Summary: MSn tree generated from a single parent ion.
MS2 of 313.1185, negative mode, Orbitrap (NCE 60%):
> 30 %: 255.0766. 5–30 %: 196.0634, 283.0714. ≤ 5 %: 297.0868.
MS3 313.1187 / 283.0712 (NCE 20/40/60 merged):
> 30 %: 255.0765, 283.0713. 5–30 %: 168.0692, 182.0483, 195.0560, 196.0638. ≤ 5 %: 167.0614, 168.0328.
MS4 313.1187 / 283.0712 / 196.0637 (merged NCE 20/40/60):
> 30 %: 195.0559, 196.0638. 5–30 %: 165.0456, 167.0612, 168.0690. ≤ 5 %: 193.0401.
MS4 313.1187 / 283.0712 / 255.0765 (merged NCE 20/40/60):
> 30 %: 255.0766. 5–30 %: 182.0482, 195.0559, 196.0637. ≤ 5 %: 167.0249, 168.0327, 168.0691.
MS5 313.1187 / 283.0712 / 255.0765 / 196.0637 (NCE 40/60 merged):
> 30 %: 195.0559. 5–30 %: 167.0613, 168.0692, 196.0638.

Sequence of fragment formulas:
C17H17N2O4-, minus C2H6 gives C15H11N2O4-, minus C3H3O3 gives C12H8N2O-
C17H17N2O4-, minus C2H6 gives C15H11N2O4-, minus CO gives C14H11N2O3-, minus C2H3O2 gives C12H8N2O-
{"adduct": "[M-H]-", "formula": "C17H18N2O4", "class": "Indoles and derivatives / Pyridoindoles", "smiles": "CCc1c(C(=O)OC)ncc2[nH]c3cc(OC)c(OC)cc3c12", "name": "DMCM"}
